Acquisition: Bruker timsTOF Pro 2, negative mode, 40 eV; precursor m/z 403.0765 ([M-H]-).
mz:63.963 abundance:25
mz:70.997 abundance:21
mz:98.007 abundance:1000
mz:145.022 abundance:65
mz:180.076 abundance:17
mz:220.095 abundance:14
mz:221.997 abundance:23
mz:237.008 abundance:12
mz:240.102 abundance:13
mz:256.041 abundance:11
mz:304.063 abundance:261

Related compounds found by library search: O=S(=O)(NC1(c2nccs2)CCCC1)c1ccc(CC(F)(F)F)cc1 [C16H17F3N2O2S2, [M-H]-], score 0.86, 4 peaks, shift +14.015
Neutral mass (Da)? 404.0840
Formulas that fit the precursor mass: C17H19F3N2O2S2 (-0.6 ppm), C11H12F3N10O2P (+0.8 ppm), C14H12F4N6O4 (-4.6 ppm), C14H15ClF2N6O4 (+6.5 ppm), C12H18ClN8O4P (-9.7 ppm); 235 CHNOPSFCl formulas within 10 ppm
Neutral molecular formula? C17H19F3N2O2S2
What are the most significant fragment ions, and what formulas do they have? 304.063 C13H13F3NO2S-; 98.007 C4H4NS-
Any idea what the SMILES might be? Cc1csc(C2(NS(=O)(=O)Cc3cccc(C(F)(F)F)c3)CCCC2)n1
